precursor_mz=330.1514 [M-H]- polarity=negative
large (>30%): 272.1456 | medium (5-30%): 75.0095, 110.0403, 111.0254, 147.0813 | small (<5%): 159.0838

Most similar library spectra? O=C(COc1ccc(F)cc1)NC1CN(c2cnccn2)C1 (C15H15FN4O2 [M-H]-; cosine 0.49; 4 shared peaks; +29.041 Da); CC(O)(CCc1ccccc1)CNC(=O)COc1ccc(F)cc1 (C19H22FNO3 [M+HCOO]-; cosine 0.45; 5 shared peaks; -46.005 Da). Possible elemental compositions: C19H22FNO3 (+0.9 ppm), C12H28ClFN3O2P (-1.5 ppm), C17H24F3NS (+1.6 ppm); 39 CHNOPSFCl formulas within 10 ppm. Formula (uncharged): C19H22FNO3. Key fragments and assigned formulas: 272.1456 C17H19FNO-; 147.0813 C10H11O-; 111.0254 C6H4FO-. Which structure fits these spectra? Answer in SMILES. Cc1ccc(CC(CO)CNC(=O)COc2ccc(F)cc2)cc1. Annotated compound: 2-(4-fluorophenoxy)-N-{3-hydroxy-2-[(4-methylphenyl)methyl]propyl}acetamide. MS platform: Bruker timsTOF Pro 2. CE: 20 eV. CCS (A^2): 183.6.
